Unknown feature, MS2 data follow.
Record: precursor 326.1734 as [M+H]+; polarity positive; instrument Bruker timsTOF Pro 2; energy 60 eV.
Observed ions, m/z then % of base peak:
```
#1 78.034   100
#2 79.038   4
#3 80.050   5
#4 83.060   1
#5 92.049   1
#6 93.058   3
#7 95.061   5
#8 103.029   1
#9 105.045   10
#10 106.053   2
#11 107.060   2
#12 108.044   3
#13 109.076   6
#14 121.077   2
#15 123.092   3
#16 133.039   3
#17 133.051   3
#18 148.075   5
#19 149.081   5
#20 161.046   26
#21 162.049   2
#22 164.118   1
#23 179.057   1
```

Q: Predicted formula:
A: C16H19N7O
Q: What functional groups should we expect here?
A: amide; pyridine; piperidine; pyrazole
Q: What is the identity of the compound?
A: 4-(1-methyl-1H-pyrazol-5-yl)-1-{3-methyl-3H-[1,2,3]triazolo[4,5-b]pyridine-7-carbonyl}piperidine
Q: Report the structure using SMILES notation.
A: C1CN(C(=O)c2ccnc3c2nnn3C)CCC1c1ccnn1C
